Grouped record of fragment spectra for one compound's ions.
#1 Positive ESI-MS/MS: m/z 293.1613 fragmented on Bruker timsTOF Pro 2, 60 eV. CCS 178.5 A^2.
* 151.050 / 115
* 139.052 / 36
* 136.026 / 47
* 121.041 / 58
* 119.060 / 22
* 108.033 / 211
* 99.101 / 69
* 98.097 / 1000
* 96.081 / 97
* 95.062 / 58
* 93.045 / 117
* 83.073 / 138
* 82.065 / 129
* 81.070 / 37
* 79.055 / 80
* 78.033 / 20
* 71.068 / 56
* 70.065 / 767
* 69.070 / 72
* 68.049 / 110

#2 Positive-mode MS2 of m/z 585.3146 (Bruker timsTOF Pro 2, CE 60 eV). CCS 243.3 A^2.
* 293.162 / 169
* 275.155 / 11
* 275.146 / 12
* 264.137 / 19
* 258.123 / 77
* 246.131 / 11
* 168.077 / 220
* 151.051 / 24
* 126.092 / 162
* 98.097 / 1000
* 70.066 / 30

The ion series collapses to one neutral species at 292.1540 from 293.1613 as [M+H]+, 292.1537 from 585.3146 as [2M+H]+.
1. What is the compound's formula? C14H20N4O3
2. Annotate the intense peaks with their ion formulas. from the [2M+H]+ precursor, 293.162 C14H21N4O3+, 258.123 C14H16N3O2+, 168.077 C7H10N3O2+, 126.092 C7H12NO+, 98.097 C6H12N+
3. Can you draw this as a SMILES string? COc1ncc(NC(=O)C2(C)CCCNC2)cc1C(N)=O
4. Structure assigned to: 2-methoxy-5-(3-methylpiperidine-3-amido)pyridine-3-carboxamide
